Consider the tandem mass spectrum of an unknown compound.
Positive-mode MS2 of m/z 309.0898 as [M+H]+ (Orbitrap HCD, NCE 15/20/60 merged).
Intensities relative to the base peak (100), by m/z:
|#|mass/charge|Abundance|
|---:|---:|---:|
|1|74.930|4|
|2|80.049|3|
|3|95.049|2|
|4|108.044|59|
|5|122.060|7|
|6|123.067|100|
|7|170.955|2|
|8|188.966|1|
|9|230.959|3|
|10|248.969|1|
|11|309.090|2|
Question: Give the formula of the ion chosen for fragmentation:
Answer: C14H17N2O4S+
Question: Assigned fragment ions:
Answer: 123.067 C7H9NO+, 122.060 C7H8NO+, 108.044 C6H6NO+
Question: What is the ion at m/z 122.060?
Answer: C7H8NO+
Question: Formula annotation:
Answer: C14H16N2O4S
Question: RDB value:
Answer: 8
Question: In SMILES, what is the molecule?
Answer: COc1ccc(NS(=O)(=O)c2cc(N)ccc2OC)cc1
